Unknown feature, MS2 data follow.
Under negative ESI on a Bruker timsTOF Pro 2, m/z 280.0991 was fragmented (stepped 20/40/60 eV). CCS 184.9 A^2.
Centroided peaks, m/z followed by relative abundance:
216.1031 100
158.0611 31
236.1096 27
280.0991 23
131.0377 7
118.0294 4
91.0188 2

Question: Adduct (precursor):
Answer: [M-H]-
Question: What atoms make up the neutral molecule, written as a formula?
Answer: C14H16FNO4
Question: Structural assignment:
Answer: O=C(CC1CCOCC1)Nc1ccc(C(=O)O)cc1F
